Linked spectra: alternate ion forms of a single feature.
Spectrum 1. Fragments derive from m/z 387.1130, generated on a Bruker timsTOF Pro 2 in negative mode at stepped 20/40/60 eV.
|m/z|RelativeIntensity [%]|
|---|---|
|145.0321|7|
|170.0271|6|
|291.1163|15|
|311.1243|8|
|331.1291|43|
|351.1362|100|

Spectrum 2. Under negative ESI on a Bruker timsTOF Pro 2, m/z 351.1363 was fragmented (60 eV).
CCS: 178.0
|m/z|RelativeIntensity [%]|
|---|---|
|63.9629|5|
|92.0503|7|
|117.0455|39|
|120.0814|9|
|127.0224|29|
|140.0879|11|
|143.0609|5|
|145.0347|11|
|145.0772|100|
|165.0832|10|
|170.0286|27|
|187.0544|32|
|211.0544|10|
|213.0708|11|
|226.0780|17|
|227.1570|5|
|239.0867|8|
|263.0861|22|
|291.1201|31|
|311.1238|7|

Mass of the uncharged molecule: 352.1436 from 387.1130 as [M+Cl]-; 352.1436 from 351.1363 as [M-H]-.
- Predicted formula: C15H23F3N2O2S
- Write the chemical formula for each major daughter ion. from the [M+Cl]- precursor, 351.1362 C15H22F3N2O2S-, 331.1291 C15H21F2N2O2S-, 311.1243 C15H20FN2O2S-, 170.0271 C7H8NO2S-, 145.0321 C6H9O2S-
- Compound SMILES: N#CC1(CS(=O)(=O)NC2CCCCC2CC(F)(F)F)CCCC1
